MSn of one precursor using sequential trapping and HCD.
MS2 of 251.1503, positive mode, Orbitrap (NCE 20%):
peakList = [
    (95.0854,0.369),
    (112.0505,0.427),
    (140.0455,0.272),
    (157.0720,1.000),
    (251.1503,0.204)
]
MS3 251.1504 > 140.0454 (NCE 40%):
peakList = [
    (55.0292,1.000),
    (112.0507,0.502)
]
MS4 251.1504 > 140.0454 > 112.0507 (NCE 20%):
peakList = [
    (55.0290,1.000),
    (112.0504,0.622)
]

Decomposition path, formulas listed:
C12H19N4O2+ -(C7H13N)-> C5H6N3O2+ -(CO)-> C4H6N3O+
ADDUCT	[M+H-H2O]+
FORMULA	C12H20N4O3
SMILES	C(C(=O)NCC1(O)CCCCC1)n1ncn(C)c1=O
